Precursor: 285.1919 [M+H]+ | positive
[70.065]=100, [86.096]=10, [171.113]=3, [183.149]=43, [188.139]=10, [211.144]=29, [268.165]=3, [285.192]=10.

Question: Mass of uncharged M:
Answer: 284.1848
Question: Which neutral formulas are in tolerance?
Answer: C11H26F2N4S (0.0 ppm), C13H24N4O3 (-0.8 ppm), C8H25ClN8O (+2.2 ppm); 4 CHNOPSFCl formulas within 5 ppm
Question: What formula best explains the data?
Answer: C13H24N4O3
Question: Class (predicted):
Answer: Organic acids and derivatives > Carboxylic acids and derivatives > Amino acids, peptides, and analogues
Question: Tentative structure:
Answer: CC(C)CC(NC(=O)C1CCCN1)C(=O)NCC(N)=O
Question: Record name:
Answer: Melanostatin
Question: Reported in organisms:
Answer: Streptomyces clavifer
Question: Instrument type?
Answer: Orbitrap ID-X
Question: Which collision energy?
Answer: stepped or merged NCE 20/30/60
